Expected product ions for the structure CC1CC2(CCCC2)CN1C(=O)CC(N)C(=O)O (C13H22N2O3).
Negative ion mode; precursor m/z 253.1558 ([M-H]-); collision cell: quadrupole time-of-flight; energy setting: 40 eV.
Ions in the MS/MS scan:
84.045 [11]
94.066 [61]
136.112 [26]
148.077 [32]
150.092 [100]
190.123 [82]
192.140 [61]
236.130 [50]
